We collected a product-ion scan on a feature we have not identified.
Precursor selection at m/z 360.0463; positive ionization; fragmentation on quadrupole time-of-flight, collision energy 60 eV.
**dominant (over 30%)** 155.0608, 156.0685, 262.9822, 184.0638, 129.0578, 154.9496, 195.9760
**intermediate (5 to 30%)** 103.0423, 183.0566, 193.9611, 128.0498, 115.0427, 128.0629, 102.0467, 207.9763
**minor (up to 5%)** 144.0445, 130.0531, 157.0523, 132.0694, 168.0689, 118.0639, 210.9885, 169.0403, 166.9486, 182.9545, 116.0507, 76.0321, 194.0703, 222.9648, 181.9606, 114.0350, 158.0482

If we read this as [M+H]+, the neutral should be 360.0463 - 1.0073 = 359.0390 Da.
Elemental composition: C15H14BrN5O, +2.4 ppm, RDBE 11.
Main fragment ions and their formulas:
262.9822 C11H8BrN2O+, loss of C4H7N3
184.0638 C9H6N5+, loss of C6H9BrO
156.0685 C10H8N2+, loss of C5H7BrN3O
155.0608 C10H7N2+, loss of C5H8BrN3O
154.9496 C6H4Br+, loss of C9H11N5O
Substructure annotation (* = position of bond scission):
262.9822 *C(=O)c1cnn(-c2cccc(Br)c2)c1C
156.0685 *c1cccc(-n2ncc(*)c2C)c1
155.0608 *c1cccc(-n2ncc(*)c2C)c1
154.9496 *c1cccc(Br)c1
The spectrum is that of 1-(3-bromophenyl)-5-methyl-N-(1-methyl-1H-pyrazol-4-yl)-1H-pyrazole-4-carboxamide, C15H14BrN5O, SMILES Cc1c(C(=O)Nc2cnn(C)c2)cnn1-c1cccc(Br)c1.
